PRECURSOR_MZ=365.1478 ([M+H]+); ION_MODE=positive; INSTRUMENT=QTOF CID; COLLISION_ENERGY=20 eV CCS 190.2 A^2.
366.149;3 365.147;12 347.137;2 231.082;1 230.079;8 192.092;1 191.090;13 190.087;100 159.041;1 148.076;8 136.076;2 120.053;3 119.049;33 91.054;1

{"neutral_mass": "364.1399", "candidate_formulas": "C16H20F4N2O3 (-1.3 ppm), C19H19F3N2O2 (+1.8 ppm), C12H26ClFN2O7 (-2.0 ppm), C22H16N6 (-8.6 ppm), C20H25ClO4 (-9.9 ppm); 99 CHNOPSFCl formulas within 10 ppm", "formula": "C19H19F3N2O2", "fragments": "230.079 C11H11F3NO+; 190.087 C11H12NO2+; 119.049 C8H7O+", "smiles": "Cc1cccc(C(=O)NCCC(=O)NCc2cccc(C(F)(F)F)c2)c1"}
